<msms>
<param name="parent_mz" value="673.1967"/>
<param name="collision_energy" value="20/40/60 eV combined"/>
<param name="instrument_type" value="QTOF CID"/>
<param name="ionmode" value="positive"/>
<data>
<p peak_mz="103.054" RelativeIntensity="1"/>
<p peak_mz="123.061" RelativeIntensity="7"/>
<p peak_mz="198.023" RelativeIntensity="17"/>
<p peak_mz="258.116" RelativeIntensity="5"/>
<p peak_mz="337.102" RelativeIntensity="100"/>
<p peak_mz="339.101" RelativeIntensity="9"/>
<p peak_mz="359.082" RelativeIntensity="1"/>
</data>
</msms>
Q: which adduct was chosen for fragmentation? [2M+H]+. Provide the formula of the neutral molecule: C16H17FN2O3S. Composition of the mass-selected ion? C32H35F2N4O6S2+. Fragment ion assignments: 337.102 C16H18FN2O3S+. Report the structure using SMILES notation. CS(=O)(=O)Nc1ccc(C(=O)NCCc2ccccc2F)cc1.
